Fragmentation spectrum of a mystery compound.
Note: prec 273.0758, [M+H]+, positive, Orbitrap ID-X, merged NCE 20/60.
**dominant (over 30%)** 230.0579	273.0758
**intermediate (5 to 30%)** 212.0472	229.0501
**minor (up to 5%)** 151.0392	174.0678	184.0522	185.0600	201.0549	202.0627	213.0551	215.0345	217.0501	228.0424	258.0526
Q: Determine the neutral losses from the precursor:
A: CH3 (a methyl radical) to 258.0526
Q: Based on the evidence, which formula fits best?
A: C15H12O5
Q: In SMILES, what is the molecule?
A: o1c2cc(O)cc(C)c2c(=O)c2c(O)cc(OC)cc12
Q: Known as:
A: Griseoxanthone C
Q: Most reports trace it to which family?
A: Trichocomaceae
